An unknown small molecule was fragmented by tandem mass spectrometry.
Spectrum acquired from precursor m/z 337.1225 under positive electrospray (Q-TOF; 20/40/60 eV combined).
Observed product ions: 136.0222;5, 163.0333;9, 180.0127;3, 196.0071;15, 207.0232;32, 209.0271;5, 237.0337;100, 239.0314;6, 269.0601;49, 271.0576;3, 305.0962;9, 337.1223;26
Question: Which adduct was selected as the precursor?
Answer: [M+H]+
Question: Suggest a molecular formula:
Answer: C16H20N2O4S
Question: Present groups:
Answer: ester; methoxy; thiophene; pyrimidine
Question: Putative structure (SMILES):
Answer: COCc1nc(OC)c2c(C)c(C(=O)OC3CCCC3)sc2n1
